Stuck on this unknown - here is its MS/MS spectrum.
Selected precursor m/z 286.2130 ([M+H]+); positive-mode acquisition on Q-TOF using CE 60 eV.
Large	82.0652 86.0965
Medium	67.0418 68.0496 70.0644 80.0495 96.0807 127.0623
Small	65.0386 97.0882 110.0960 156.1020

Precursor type [M+H]+; M(neutral) = 286.2130 - 1.0073 = 285.2057 Da.
Accurate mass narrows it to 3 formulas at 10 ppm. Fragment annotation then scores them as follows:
C14H27N3O3 +1.7 ppm, 100%
C12H24FN7 -7.0 ppm, 95%
C14H27F4N -7.9 ppm, 21%
The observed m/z 127.0623 matches C6H9NO2+, which is contained in C14H27N3O3 and absent from C12H24FN7.
Result: C14H27N3O3 explains the most MS/MS signal at +1.7 ppm, RDBE 3.
Subformula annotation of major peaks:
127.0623 C6H9NO2+, loss of C8H19N2O
86.0965 C5H12N+, loss of C9H16N2O3
82.0652 C5H8N+, loss of C9H20N2O3
80.0495 C5H6N+, loss of C9H22N2O3
70.0644 C4H8N+, loss of C10H20N2O3
68.0496 C4H6N+, loss of C10H22N2O3
67.0418 C4H5N+, loss of C10H23N2O3
Formula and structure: C14H27N3O3; CCN(CC(=O)O)C1CC(NC(=O)CN(C)C(C)C)C1
Isomers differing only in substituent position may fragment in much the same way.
